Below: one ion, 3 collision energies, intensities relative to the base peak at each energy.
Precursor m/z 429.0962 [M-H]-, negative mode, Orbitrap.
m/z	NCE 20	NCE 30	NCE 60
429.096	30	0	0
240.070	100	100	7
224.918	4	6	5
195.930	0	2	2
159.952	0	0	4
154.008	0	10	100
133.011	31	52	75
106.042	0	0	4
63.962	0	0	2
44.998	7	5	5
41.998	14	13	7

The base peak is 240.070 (C11H14NO3S-) when the collision energy is low and 154.008 (C7H6O2S-) when it is high.
Question: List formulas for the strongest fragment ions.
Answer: 240.070 C11H14NO3S-, 154.008 C7H6O2S-, 133.011 C8H5S-, 41.998 CNO-
Question: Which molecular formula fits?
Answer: C21H22N2O4S2
Question: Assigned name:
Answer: N-{2-[4-(morpholin-4-ylsulfonyl)phenyl]ethyl}-1-benzothiophene-2-carboxamide
Question: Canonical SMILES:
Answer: C(Cc1ccc(S(=O)(=O)N2CCOCC2)cc1)NC(=O)c1cc2ccccc2s1
